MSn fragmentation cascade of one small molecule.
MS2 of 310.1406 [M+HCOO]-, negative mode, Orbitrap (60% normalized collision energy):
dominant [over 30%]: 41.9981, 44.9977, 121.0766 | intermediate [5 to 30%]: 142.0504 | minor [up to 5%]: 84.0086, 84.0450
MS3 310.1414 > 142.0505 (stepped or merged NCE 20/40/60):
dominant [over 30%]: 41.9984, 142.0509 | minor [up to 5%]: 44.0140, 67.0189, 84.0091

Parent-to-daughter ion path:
C14H20N3O5- -(C8H12N2O2)-> C6H8NO3-
1. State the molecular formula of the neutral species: C13H19N3O3
2. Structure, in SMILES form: Cc1ccc(NC(=O)NC2(CO)CCOC2)c(C)n1
